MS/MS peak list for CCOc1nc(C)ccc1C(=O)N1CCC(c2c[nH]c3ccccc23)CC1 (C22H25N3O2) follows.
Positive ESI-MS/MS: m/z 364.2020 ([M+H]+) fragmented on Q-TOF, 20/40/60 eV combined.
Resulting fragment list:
strong (>30%): 136.0400 164.0713 364.2028
medium (5-30%): 80.0500 108.0449 201.1392 336.1713
weak (<5%): 84.0814 92.0498 120.0450 138.0529
Ion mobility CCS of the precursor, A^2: 195.6
